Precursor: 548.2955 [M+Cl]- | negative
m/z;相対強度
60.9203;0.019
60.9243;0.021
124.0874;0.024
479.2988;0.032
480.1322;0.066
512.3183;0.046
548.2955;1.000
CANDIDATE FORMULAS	C23H46ClF2N5O3 (+0.7 ppm), C32H40FN5 (-1.3 ppm), C29H41F2N5O (-3.5 ppm), C26H47N3O5S (+4.8 ppm); 50 CHNOPSFCl formulas within 5 ppm
FORMULA	C29H41F2N5O
CLASS	Tropane alkaloids
SMILES	n1(C2CC3CCC(C2)N3CCC(NC(=O)C2CCC(F)(F)CC2)c2ccccc2)c(C)nnc1C(C)C
NAME	Maraviroc
INSTRUMENT	Orbitrap ID-X
COLLISION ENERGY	NCE 20/30/60 merged
